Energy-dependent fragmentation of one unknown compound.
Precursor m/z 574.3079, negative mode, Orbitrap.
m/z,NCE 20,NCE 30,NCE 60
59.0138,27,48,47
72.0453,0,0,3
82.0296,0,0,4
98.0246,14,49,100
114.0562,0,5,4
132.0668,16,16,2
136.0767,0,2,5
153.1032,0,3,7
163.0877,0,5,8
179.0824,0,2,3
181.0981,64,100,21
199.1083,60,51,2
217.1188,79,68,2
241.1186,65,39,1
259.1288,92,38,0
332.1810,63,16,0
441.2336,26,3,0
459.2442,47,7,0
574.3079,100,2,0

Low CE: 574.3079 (C25H44N5O10-) most intense. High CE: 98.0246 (C4H4NO2-) most intense.
1. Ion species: [M-H]-
2. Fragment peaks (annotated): 459.2442 C20H35N4O8-, 441.2336 C20H33N4O7-, 259.1288 C11H19N2O5-, 241.1186 C11H17N2O4-, 217.1188 C9H17N2O4-, 199.1083 C9H15N2O3-, 181.0981 C9H13N2O2-, 132.0668 C5H10NO3-
3. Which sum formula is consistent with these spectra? C25H45N5O10
4. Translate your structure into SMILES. CC(=O)N(O)CCCCCNC(=O)CCC(=O)N(O)CCCCCNC(=O)CCC(=O)N(O)CCCCC(=O)O
5. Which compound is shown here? MFO-1
